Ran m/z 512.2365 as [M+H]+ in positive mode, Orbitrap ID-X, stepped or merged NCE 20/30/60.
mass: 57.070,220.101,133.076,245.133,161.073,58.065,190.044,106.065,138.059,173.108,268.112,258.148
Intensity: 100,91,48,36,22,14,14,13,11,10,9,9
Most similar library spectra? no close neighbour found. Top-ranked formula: C23H37N5O4S2. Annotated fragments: 138.059 C4H12NO2S+; 58.065 C3H8N+; 57.070 C4H9+. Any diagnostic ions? 57.070 = butyl cation. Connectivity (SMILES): CCNCCS(=O)(=O)NCC1(c2ccccc2)SC(NC(=O)C(C)(C)C)=NN1C(=O)C(C)(C)C. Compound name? Litronesib.
